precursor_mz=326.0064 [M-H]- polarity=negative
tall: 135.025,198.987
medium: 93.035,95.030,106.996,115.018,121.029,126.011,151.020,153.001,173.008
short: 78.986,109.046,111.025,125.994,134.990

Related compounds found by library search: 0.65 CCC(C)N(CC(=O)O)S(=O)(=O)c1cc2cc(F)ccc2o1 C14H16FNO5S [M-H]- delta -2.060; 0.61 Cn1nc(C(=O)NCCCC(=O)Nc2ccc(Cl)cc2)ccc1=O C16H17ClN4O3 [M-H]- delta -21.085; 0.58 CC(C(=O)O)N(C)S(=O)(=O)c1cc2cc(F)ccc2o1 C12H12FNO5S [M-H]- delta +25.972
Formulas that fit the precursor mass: C14H11ClFNO3S (+1.4 ppm), C11H9ClF3NO5 (+4.7 ppm), C13H6N5O4P (-6.3 ppm), C10H7FN5O5P (-9.8 ppm); 97 CHNOPSFCl formulas within 10 ppm
Which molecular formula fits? C14H11ClFNO3S
Total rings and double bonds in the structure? 9
2D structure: O=C(CS(=O)(=O)c1ccccc1F)Nc1cccc(Cl)c1
MS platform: Bruker timsTOF Pro 2
CE: 40 eV
Collision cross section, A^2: 169.7
